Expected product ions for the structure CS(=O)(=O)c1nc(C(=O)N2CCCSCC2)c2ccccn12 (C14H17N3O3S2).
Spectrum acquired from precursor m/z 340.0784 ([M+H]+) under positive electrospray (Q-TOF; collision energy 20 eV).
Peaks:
mz,intensity,formula
144.049,10,C6H10NOS+
223.018,100,C9H7N2O3S+
225.015,6,
340.079,23,C14H18N3O3S2+
